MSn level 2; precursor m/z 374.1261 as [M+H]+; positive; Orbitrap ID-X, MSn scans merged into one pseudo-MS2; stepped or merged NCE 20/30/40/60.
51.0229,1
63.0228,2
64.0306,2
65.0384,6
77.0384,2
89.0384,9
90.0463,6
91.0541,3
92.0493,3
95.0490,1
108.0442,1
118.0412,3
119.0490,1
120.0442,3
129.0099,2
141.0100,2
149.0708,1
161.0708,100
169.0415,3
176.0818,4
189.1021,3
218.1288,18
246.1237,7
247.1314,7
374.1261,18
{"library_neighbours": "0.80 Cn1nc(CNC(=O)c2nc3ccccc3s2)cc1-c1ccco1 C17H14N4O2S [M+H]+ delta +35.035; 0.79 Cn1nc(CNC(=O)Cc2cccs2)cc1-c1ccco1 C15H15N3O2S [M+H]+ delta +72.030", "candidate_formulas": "C19H20ClN3O3 (-1.3 ppm), C14H20ClF4N3O2 (+2.2 ppm), C18H17F2N5S (+4.2 ppm); 52 CHNOPSFCl formulas within 5 ppm", "formula": "C19H20ClN3O3", "fragments": "246.1237 C13H16N3O2+; 218.1288 C12H16N3O+; 176.0818 C9H10N3O+; 161.0708 C9H9N2O+; 65.0384 C5H5+", "smiles": "Cn1nc(CNC(=O)C(C)(C)Oc2ccc(Cl)cc2)cc1-c1ccco1"}
